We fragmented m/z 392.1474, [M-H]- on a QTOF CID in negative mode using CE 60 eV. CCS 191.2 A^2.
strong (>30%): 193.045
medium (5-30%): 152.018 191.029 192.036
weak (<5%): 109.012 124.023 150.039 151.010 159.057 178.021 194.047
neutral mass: 393.1545
precursor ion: C19H26N3O2S2-
fragments: 193.045 C9H9N2OS-, 192.036 C9H8N2OS-, 191.029 C9H7N2OS-, 178.021 C8H6N2OS-
formula: C19H27N3O2S2
rdbe: 8
groups: amide; thioether; piperidine; thiophene; pyrimidine
smiles: Cc1sc2nc(CSC(C)C(=O)N3CCC(C)CC3C)[nH]c(=O)c2c1C
